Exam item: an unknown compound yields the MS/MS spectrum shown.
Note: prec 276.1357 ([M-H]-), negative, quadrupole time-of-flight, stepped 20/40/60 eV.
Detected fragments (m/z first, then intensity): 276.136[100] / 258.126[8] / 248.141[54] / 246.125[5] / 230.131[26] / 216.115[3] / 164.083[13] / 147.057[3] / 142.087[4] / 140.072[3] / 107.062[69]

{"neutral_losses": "CO (carbon monoxide) to 248.141", "formula": "C14H19N3O3", "smiles": "C1(O)CCCCN(CC(=O)Nc2ccc(C)nc2)C1=O", "name": "2-(3-hydroxy-2-oxoazepan-1-yl)-N-(6-methylpyridin-3-yl)acetamide"}
